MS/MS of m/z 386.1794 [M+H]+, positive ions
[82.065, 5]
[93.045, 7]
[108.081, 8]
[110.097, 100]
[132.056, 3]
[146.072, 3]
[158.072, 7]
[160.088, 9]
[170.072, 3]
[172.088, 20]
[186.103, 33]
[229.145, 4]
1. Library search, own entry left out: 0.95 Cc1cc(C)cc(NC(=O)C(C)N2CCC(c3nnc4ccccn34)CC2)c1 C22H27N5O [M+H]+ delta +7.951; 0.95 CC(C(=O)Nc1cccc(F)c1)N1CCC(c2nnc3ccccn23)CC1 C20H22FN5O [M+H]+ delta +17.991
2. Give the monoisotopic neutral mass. 385.1714
3. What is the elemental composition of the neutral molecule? C20H21F2N5O
4. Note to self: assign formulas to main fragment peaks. 229.145 C13H17N4+, 146.072 C8H8N3+, 110.097 C7H12N+, 108.081 C7H10N+, 93.045 C5H5N2+, 82.065 C5H8N+
5. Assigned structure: CC(C(=O)Nc1cc(F)ccc1F)N1CCC(c2nnc3ccccn23)CC1
6. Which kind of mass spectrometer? Bruker timsTOF Pro 2
7. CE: 60 eV
8. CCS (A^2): 192.4
